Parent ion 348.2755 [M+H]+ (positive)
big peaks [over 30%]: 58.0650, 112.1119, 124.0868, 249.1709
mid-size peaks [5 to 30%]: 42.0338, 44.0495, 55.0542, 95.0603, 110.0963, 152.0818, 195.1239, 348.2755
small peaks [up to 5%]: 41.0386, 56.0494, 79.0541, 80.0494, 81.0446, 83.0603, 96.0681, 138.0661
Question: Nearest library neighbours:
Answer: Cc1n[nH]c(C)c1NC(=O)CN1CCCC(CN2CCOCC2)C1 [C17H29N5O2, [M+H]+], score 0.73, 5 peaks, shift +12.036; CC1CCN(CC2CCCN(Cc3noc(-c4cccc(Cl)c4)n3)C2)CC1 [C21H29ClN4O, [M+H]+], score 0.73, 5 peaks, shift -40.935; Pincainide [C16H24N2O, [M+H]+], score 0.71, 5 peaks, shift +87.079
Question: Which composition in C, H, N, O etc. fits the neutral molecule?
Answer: C19H33N5O
Question: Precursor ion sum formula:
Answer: C19H34N5O+
Question: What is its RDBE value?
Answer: 6
Question: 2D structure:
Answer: Cc1cc(NC(=O)CN2CCCC(CN3CCCCCC3)C2)n(C)n1
Question: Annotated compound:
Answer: 2-{3-[(azepan-1-yl)methyl]piperidin-1-yl}-N-(1,3-dimethyl-1H-pyrazol-5-yl)acetamide
Question: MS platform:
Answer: Orbitrap ID-X, MSn scans merged into one pseudo-MS2
Question: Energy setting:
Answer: stepped or merged NCE 20/40/45/60
